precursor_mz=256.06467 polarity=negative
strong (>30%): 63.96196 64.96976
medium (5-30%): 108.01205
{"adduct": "[M-H]-", "formula": "C11H15NO4S", "smiles": "Cc1cc(C(=O)O)cc(S(=O)(=O)N(C)C)c1C", "name": "3-(dimethylsulfamoyl)-4,5-dimethylbenzoic acid", "instrument": "Orbitrap ID-X", "collision_energy": "60% (normalized)"}
